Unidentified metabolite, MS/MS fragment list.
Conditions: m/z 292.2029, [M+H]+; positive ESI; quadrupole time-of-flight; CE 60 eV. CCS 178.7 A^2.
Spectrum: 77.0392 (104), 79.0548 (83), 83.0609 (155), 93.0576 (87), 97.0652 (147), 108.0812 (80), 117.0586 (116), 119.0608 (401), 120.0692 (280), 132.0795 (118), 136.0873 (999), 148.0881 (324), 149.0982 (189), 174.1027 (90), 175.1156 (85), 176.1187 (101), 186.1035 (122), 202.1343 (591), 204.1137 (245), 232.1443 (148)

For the [M+H]+ case the neutral comes to 292.2029 - 1.0073 = 291.1956 Da.
My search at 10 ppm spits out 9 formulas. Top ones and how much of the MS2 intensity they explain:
C14H30NO3P -2.4 ppm, 46%
C15H30ClNO2 -3.0 ppm, 35%
C16H25N3O2 +3.3 ppm, 93%
C9H22FN9O +8.5 ppm, 62%
C11H23F2N7 -9.2 ppm, 36%
Going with C16H25N3O2 here - most fragments fit it, +3.3 ppm off, RDBE 6.
Fragment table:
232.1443 C13H18N3O+, loss of C3H8O
204.1137 C11H14N3O+, loss of C5H12O
202.1343 C12H16N3+, loss of C4H10O2
186.1035 C11H12N3+, loss of C5H14O2
148.0881 C8H10N3+, loss of C8H16O2
136.0873 C7H10N3+, loss of C9H16O2
120.0692 C7H8N2+, loss of C9H18NO2
119.0608 C7H7N2+, loss of C9H19NO2
97.0652 C6H9O+, loss of C10H17N3O
Substructure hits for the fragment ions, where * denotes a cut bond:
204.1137 *c1nc(C)cc(NCC2(*)CCOCC2)n1
148.0881 *Nc1cc(*)nc(C2CCC2)n1
97.0652 *CC1(*)CCOCC1
In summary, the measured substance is COC1(CNc2cc(C)nc(C3CCC3)n2)CCOCC1, of composition C16H25N3O2.
